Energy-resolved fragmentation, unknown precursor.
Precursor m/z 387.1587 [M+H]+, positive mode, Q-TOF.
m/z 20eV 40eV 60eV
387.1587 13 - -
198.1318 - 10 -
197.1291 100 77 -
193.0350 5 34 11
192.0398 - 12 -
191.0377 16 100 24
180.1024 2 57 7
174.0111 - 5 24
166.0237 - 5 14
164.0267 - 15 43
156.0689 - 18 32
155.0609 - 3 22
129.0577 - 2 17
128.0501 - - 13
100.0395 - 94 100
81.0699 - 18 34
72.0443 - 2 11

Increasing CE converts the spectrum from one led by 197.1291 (C10H17N2O2+) to one led by 100.0395 (C4H6NO2+).
What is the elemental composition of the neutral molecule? C20H23ClN4O2. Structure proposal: O=C1CCC(=O)N1C1CCC(NCc2c[nH]nc2-c2cccc(Cl)c2)CC1.
